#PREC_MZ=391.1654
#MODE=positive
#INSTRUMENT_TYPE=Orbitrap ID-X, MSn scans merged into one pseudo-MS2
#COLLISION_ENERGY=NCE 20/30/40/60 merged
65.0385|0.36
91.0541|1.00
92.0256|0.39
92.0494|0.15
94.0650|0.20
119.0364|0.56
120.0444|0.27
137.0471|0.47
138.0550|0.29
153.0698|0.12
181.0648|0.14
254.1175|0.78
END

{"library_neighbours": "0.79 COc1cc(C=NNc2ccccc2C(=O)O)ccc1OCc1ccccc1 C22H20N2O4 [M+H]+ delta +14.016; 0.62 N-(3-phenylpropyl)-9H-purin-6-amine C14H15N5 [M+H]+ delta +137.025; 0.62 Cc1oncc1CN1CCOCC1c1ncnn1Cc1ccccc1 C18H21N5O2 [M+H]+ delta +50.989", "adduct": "[M+H]+", "candidate_formulas": "C23H22N2O4 (+0.4 ppm), C16H22N8O2S (-1.3 ppm), C14H28ClFN2O7 (+3.1 ppm), C11H25F3N8S2 (-3.7 ppm); 62 CHNOPSFCl formulas within 5 ppm", "formula": "C23H22N2O4", "precursor_ion": "C23H23N2O4+", "fragments": "254.1175 C16H16NO2+, 137.0471 C7H7NO2+, 119.0364 C7H5NO+, 92.0256 C6H4O+, 91.0541 C7H7+", "smiles": "CCOc1cc(C=NNc2ccccc2C(=O)O)ccc1OCc1ccccc1"}
